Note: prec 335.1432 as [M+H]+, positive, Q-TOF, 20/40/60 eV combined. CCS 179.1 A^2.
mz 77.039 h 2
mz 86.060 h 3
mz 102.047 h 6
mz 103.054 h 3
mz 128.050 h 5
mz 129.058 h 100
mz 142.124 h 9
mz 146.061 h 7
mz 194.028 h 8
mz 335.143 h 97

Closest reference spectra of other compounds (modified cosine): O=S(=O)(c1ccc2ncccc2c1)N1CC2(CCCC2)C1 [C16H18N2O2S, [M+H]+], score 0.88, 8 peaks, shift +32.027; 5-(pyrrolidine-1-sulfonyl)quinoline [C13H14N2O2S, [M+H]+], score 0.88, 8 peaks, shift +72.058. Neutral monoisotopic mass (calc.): 334.1351. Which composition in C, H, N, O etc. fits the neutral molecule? C17H22N2O3S. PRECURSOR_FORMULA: C17H23N2O3S+. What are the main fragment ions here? 194.028 C9H8NO2S+, 142.124 C8H16NO+, 129.058 C9H7N+. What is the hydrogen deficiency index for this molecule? 8. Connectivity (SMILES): CC(C)CC1COCCN1S(=O)(=O)c1cccc2ncccc12.
